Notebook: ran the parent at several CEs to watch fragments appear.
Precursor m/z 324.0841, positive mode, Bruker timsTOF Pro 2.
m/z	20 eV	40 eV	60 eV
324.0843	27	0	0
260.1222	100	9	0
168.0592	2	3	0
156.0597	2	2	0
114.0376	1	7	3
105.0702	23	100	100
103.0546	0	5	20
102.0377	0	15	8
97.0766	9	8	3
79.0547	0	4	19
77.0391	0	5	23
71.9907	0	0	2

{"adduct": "[M+H]+", "formula": "C14H17N3O2S2", "smiles": "Cc1ccccc1CS(=O)(=O)c1nnc(N2CCCC2)s1"}
